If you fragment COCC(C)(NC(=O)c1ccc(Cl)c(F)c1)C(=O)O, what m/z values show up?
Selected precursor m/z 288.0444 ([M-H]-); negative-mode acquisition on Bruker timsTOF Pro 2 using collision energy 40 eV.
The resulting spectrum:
Mz 108.9849 Int 439 C6H2Cl-, Mz 128.9917 Int 999 C6H3ClF-, Mz 161.0284 Int 30 C9H4FNO-, Mz 171.0020 Int 196, Mz 197.0043 Int 106
Mz 212.0285 Int 69 C10H8ClFNO-
